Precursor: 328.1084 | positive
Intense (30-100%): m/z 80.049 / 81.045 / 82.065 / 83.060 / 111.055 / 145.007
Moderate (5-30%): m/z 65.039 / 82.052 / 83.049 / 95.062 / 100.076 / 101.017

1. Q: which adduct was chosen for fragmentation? [M+H]+
2. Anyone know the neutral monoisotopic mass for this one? 327.1001
3. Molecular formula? C12H17N5O4S
4. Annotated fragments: 145.007 C4H5N2O2S+; 83.060 C4H7N2+; 82.065 C5H8N+; 81.045 C4H5N2+; 80.049 C5H6N+
5. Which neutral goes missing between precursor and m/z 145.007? C8H13N3O2
6. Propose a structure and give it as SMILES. Cc1noc(C2CCC(CNS(=O)(=O)c3cnc(C)[nH]3)O2)n1
7. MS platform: Bruker timsTOF Pro 2
8. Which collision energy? 60 eV
9. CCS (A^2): 167.8
